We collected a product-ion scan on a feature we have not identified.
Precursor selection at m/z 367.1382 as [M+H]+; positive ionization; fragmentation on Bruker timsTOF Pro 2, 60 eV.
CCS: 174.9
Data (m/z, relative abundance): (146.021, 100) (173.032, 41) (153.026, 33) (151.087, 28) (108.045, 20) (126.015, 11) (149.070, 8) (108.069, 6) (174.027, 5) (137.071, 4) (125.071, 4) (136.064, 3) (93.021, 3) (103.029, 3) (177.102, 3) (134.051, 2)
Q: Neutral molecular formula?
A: C17H17F3N4O2
Q: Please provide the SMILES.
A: COc1ccnc(N2CCN(C(=O)c3ncccc3C(F)(F)F)CC2)c1
